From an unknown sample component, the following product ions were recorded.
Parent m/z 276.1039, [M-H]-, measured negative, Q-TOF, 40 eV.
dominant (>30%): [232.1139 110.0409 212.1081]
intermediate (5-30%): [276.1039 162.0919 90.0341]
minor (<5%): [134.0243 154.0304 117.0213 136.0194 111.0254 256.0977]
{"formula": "C15H16FNO3", "smiles": "c1(C(=O)O)ccc(NC(=O)C2CC3CCC2C3)cc1F", "name": "4-{bicyclo[2.2.1]heptane-2-amido}-2-fluorobenzoic acid"}
